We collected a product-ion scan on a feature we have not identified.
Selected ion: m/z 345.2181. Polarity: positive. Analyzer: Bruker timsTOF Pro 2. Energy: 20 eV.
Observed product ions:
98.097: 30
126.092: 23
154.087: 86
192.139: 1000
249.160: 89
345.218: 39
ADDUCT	[M+H]+
FRAGMENTS	249.160 C14H21N2O2+, 192.139 C12H18NO+, 154.087 C8H12NO2+
FORMULA	C20H28N2O3
RDBE	8
SMILES	O=C(NCC(=O)N1CCC(COc2ccccc2)CC1)C1CCCC1
